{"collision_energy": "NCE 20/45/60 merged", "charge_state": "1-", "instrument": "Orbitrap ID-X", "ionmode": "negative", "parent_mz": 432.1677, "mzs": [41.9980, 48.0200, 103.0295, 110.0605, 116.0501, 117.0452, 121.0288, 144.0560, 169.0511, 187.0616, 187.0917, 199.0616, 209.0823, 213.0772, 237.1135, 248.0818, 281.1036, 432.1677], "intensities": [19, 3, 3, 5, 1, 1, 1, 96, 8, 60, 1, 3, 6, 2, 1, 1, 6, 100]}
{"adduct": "[M-H]-", "formula": "C23H23N5O4", "smiles": "O=C(NCc1ccc2c(c1)OCO2)C1CCCN(C(=O)c2cc(-c3ccncc3)n[nH]2)C1", "name": "N-[(2H-1,3-BENZODIOXOL-5-YL)METHYL]-1-[5-(PYRIDIN-4-YL)-1H-PYRAZOLE-3-CARBONYL]PIPERIDINE-3-CARBOXAMIDE"}
